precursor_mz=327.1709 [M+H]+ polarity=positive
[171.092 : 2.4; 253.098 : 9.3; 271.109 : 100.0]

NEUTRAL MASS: 326.1630
CANDIDATE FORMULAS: C13H28Cl2N4O (-1.2 ppm), C19H22N2O3 (+1.8 ppm), C12H19FN8O2 (+6.5 ppm), C19H22F4 (-6.6 ppm); 38 CHNOPSFCl formulas within 10 ppm
FORMULA: C19H22N2O3
NEUTRAL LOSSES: C4H8 (butene) to 271.109
GROUPS: ester; amide; benzene ring; pyridine
SMILES: CC(C)(C)OC(=O)CCC(=O)Nc1ccccc1-c1ccncc1
INSTRUMENT: Bruker timsTOF Pro 2
COLLISION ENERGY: 20 eV
CCS: 179.0
